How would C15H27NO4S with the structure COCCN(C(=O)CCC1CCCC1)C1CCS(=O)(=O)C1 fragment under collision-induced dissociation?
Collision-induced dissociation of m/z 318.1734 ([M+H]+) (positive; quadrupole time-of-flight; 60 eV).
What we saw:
| m/z | rel. int. |
|---|---|
| 79.0545 | 100 |
| 91.0547 | 35 |
| 81.0701 | 34 |
| 77.0388 | 31 |
| 162.0589 | 17 |
| 105.0703 | 8 |
| 107.0853 | 8 |
Ion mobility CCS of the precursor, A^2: 178.5
